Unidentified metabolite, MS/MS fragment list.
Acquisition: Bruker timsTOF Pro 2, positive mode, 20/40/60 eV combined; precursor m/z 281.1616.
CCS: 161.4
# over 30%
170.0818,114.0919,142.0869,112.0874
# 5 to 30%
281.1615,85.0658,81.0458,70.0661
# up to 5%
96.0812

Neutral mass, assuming [M+H]+: 281.1616 - 1.0073 = 280.1543 Da.
A 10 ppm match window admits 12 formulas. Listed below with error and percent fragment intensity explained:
C10H21FN4O4 -1.3 ppm, 100%
C13H20N4O3 +2.8 ppm, 100%
C11H22F2N4S +3.6 ppm, 77%
C8H21ClN8O +5.8 ppm, 78%
C11H17FN8 -6.1 ppm, 77%
Tie-break: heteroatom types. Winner C13H20N4O3 (+2.8 ppm, RDBE 6); runner-up C10H21FN4O4 needs more element kinds.
The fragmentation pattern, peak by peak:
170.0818 C8H12NO3+, loss of C5H9N3
142.0869 C7H12NO2+, loss of C6H9N3O
114.0919 C6H12NO+, loss of C7H9N3O2
112.0874 C5H10N3+, loss of C8H11NO3
85.0658 C5H9O+, loss of C8H12N4O2
81.0458 C4H5N2+, loss of C9H16N2O3
70.0661 C4H8N+, loss of C9H13N3O3
Interpreted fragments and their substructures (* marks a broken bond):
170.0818 *C(=O)CN1CCCCC(O)C1=O
142.0869 *CN1CCCCC(O)C1=O
112.0874 *N(C)Cc1ncc[nH]1
85.0658 *CCCCC(*)O
In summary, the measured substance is CN(Cc1ncc[nH]1)C(=O)CN1CCCCC(O)C1=O, of composition C13H20N4O3.
